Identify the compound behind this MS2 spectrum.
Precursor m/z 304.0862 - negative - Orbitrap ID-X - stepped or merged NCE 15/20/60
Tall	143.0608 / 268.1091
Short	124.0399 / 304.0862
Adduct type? [M+Cl]-. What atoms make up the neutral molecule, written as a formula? C15H15N3O2. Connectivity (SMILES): O=C(CNC(=O)C1CC1)Nc1cccc2ncccc12.
